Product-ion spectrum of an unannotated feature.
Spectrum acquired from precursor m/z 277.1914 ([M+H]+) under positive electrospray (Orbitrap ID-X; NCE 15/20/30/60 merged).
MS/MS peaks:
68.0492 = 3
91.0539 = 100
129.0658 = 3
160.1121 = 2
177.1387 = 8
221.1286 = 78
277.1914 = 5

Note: [M+H]+ assumed; M = 277.1914 - 1.0073 = 276.1841 Da.
Within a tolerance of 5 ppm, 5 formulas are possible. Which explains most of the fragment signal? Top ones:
C9H24N8S -1.2 ppm, 1%
C16H24N2O2 +1.3 ppm, 100%
C13H25FN2O3 -2.9 ppm, 3%
C11H25ClN6 +4.3 ppm, 1%
C14H29O3P -4.7 ppm, 0%
Given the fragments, C16H24N2O2 is the most plausible formula (+1.3 ppm; RDBE 6).
Given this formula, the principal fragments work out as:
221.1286 C12H17N2O2+, loss of butene (C4H8)
177.1387 C11H17N2+, loss of a Boc group, as isobutene + CO2 (C5H8O2)
91.0539 C7H7+, loss of C9H18N2O2; benzyl/tropylium
Which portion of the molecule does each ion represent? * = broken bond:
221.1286 *OC(=O)NC1CCN(Cc2ccccc2)C1
177.1387 *NC1CCN(Cc2ccccc2)C1
91.0539 *Cc1ccccc1
Our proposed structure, O(C(=O)NC1CCN(Cc2ccccc2)C1)C(C)(C)C, matches the formula C16H24N2O2.
